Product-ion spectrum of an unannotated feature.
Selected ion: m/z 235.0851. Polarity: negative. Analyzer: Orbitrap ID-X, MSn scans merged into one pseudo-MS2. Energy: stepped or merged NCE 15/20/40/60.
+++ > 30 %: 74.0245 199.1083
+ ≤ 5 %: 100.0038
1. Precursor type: [M+Cl]-
2. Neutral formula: C9H16N2O3
3. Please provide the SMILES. O=C(O)CNC(=O)NC1CCCCC1
4. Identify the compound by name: N-[(CYCLOHEXYLAMINO)CARBONYL]GLYCINE
